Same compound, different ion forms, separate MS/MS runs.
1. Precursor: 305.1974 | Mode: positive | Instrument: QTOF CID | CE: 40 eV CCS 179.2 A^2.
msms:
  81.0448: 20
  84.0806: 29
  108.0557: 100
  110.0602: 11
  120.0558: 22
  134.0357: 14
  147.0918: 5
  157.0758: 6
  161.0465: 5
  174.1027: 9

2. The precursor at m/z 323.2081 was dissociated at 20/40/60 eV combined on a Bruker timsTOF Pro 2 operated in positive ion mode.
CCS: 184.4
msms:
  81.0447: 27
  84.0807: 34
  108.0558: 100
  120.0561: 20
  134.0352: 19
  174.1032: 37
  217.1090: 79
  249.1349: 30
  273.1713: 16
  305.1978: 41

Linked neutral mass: 322.2007 from 305.1974 as [M+H-H2O]+, 322.2008 from 323.2081 as [M+H]+
- Give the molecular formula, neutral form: C16H26N4O3
- Which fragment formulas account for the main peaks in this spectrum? from the [M+H]+ precursor, 305.1978 C16H25N4O2+, 217.1090 C11H13N4O+, 174.1032 C10H12N3+, 108.0558 C5H6N3+, 84.0807 C5H10N+
- Deduced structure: n1(C(C)(C)C)cc(C#N)cc1NC(=O)NCC(C)(O)CCOC
